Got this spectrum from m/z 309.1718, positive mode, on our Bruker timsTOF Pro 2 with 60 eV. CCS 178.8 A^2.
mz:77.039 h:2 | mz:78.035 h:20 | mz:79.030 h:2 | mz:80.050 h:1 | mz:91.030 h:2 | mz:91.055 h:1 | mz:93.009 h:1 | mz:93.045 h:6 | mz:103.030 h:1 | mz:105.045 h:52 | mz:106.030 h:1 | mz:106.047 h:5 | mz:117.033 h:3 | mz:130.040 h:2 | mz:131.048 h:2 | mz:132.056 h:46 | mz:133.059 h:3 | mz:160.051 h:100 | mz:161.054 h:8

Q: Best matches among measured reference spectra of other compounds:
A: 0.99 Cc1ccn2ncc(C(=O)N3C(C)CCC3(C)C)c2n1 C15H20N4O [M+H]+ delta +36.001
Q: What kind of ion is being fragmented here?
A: [M+H]+
Q: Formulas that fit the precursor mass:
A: C15H21FN4O2 (-1.1 ppm), C10H22ClFN8 (+1.7 ppm), C18H20N4O (+2.6 ppm); 24 CHNOPSFCl formulas within 10 ppm
Q: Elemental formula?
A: C18H20N4O
Q: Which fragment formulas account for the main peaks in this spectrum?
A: 160.051 C8H6N3O+, 132.056 C7H6N3+
Q: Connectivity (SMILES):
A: CCc1ccc(NC(=O)c2cnn3ccc(C)nc23)cc1CC
